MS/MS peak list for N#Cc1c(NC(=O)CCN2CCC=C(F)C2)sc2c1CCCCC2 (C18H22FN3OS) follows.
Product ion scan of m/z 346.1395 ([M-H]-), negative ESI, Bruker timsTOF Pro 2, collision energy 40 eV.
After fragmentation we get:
108.0812:28 162.0377:27 164.0530:557 176.0551:26 189.0479:260 190.0574:81 191.0650:71 213.1017:31 270.1299:26 274.1016:999 346.1376:376
CCS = 189.3
